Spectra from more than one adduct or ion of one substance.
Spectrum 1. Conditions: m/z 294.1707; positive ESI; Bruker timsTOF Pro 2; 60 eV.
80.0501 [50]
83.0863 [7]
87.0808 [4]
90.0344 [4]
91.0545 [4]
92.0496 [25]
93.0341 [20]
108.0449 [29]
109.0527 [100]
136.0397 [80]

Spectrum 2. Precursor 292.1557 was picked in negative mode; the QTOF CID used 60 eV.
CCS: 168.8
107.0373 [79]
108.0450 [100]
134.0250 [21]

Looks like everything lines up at 293.1634 from 294.1707 as [M+H]+; 293.1630 from 292.1557 as [M-H]- neutral.
Formula: C16H23NO4
Fragments: from the [M-H]- precursor, 134.0250 C7H4NO2-; 108.0450 C6H6NO-; 107.0373 C6H5NO-
Smiles: CCOc1ccccc1NC(=O)CC(C)(C(=O)O)C(C)C
